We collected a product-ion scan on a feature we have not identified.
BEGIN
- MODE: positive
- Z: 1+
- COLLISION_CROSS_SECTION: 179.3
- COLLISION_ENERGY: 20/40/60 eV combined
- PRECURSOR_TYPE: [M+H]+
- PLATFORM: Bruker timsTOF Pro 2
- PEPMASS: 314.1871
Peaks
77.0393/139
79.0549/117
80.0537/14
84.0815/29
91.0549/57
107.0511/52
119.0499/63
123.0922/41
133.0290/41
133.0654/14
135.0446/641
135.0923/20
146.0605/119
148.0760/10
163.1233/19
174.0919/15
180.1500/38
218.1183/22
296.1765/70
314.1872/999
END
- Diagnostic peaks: 91.0549 = benzyl/tropylium; 84.0815 = tetrahydropyridinium (piperidine type); 77.0393 = phenyl
- Molecular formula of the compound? C18H23N3O2
- Which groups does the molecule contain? carboxylic acid, tertiary amine, benzene ring, piperidine, pyrazole
- SMILES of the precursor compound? CCn1cc(C2CCN(Cc3ccccc3C(=O)O)CC2)cn1
